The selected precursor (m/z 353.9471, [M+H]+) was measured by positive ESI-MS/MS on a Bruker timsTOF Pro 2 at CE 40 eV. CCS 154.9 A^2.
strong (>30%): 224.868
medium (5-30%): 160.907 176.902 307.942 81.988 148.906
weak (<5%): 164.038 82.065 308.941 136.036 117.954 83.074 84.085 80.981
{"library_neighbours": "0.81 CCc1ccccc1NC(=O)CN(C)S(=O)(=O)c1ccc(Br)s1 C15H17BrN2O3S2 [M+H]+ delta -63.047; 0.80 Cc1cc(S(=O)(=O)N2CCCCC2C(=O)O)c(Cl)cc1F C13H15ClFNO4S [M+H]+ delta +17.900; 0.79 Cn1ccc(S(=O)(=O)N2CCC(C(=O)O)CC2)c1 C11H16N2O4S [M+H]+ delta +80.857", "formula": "C10H12BrNO4S2", "neutral_losses": "CH2O2 (formic acid (or H2O + CO)) to 307.942", "smiles": "CC1CCC(C(=O)O)N1S(=O)(=O)c1sccc1Br"}
